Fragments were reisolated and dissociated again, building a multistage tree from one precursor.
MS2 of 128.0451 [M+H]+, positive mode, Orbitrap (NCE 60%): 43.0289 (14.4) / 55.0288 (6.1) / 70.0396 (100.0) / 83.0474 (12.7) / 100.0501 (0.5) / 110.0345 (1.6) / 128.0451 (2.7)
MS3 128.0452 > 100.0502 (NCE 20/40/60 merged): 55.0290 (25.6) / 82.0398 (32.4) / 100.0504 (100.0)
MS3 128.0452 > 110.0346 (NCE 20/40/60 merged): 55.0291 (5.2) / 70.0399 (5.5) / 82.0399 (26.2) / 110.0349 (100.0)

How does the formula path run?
C4H6N3O2+ -(CO)-> C3H6N3O+
C4H6N3O2+ -(H2O)-> C4H4N3O+
formula	C4H5N3O2
smiles	O=C(O)Cn1cnnc1
